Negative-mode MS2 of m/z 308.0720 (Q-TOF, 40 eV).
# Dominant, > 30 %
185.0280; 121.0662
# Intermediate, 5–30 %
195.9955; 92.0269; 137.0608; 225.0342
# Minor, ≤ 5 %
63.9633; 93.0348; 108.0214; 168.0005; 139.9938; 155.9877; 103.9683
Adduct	[M-H]-
Formula	C13H15N3O4S
Smiles	CCOc1cccc(S(=O)(=O)Nc2noc(C3CC3)n2)c1
